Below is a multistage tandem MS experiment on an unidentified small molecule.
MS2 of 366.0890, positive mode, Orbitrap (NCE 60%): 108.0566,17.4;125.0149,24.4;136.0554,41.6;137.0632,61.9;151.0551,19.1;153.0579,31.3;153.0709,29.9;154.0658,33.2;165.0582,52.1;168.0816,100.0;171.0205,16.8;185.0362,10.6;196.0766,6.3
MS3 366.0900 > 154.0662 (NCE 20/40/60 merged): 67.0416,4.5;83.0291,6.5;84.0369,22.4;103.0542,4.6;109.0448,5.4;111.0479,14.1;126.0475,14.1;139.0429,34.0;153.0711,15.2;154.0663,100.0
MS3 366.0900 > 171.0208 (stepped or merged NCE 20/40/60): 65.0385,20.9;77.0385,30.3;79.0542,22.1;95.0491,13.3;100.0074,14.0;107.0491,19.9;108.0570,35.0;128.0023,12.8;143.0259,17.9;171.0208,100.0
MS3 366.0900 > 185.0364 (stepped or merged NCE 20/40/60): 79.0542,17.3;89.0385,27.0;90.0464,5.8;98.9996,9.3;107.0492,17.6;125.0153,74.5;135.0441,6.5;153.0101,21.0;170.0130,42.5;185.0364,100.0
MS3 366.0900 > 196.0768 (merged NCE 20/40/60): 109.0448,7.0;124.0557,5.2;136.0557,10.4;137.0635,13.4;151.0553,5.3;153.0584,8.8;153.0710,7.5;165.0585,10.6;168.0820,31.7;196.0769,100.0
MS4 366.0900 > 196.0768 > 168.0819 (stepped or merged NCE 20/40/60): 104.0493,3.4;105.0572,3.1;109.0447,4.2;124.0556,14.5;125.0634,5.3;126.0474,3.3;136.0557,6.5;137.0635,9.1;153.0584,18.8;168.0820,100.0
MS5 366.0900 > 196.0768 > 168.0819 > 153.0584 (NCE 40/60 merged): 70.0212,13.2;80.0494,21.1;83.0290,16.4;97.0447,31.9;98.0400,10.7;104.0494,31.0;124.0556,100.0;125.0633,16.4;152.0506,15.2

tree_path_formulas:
C18H18ClFNO4+ -(C10H9ClO3)-> C8H9FNO+
C18H18ClFNO4+ -(C10H10FNO2)-> C8H8ClO2+
C18H18ClFNO4+ -(C9H8FNO2)-> C9H10ClO2+
C18H18ClFNO4+ -(C8H7ClO2)-> C10H11FNO2+ -(CO)-> C9H11FNO+ -(CH3)-> C8H8FNO+
Q: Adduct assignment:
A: [M+H]+
Q: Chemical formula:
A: C18H17ClFNO4
Q: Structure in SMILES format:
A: COc1ccc(N2Cc3cc(Cl)cc(OC)c3OC(C)C2=O)cc1F
